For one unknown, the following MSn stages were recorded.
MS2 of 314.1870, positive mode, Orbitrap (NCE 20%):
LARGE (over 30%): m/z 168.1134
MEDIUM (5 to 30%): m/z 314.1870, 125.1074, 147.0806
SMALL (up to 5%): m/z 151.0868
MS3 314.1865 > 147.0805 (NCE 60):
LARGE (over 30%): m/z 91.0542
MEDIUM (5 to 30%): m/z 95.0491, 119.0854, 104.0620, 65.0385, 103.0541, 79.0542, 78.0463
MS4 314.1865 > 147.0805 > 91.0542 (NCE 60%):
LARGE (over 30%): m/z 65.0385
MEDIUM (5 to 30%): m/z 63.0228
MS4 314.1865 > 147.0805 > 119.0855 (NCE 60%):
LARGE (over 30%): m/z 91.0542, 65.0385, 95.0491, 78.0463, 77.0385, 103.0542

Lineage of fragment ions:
C18H24N3O2+ -(C8H13N3O)-> C10H11O+ -(C3H4O)-> C7H7+
C18H24N3O2+ -(C8H13N3O)-> C10H11O+ -(CO)-> C9H11+
- Precursor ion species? [M+H]+
- Neutral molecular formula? C18H23N3O2
- Assigned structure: CCn1nc(C)c(C(=O)NC2COc3c2ccc(C)c3C)c1C
